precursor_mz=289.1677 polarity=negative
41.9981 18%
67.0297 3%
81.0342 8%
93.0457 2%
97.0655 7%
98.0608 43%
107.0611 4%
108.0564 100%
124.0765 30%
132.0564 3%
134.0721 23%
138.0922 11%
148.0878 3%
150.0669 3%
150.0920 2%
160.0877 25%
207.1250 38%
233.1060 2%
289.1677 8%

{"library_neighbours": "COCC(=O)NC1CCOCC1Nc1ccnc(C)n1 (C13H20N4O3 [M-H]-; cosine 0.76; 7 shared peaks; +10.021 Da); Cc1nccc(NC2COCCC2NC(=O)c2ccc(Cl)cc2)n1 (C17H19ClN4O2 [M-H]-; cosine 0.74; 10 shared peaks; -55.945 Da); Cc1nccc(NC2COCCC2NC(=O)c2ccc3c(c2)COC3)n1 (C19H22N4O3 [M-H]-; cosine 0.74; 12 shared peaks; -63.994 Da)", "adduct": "[M-H]-", "neutral_mass": "290.1743", "candidate_formulas": "C12H23FN4O3 (-1.5 ppm), C15H22N4O2 (+2.4 ppm), C14H27ClN2O2 (-3.9 ppm), C15H30OS2 (+4.0 ppm); 6 CHNOPSFCl formulas within 5 ppm", "formula": "C15H22N4O2", "smiles": "C1(Nc2ccnc(C)n2)COCCC1NC(=O)C1CC1C", "name": "2-methyl-N-[(3S,4S)-3-[(2-methylpyrimidin-4-yl)amino]oxan-4-yl]cyclopropane-1-carboxamide", "instrument": "Orbitrap ID-X", "collision_energy": "NCE 45%"}
